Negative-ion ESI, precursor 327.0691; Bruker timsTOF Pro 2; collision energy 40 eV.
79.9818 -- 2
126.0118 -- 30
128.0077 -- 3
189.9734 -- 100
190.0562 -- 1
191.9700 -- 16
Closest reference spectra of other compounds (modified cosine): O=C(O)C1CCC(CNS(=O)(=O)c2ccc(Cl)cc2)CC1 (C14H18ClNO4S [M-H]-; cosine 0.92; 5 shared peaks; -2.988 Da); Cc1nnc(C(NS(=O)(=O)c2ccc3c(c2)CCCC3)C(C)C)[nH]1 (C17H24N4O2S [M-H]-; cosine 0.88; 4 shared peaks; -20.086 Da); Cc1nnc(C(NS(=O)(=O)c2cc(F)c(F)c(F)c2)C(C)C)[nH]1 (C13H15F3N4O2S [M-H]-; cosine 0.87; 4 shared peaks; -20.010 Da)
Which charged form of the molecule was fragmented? [M-H]-
Predicted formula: C13H17ClN4O2S
What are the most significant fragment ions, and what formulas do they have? 189.9734 C6H5ClNO2S-
2D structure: Cc1nnc(C(NS(=O)(=O)c2ccc(Cl)cc2)C(C)C)[nH]1
